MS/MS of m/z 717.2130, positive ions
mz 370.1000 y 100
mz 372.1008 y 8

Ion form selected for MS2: [2M+Na]+
Proposed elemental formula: C17H18FN3O2S
Double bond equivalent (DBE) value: 10
MS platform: Bruker timsTOF Pro 2
Collision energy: stepped 20/40/60 eV
Collision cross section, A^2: 258.1
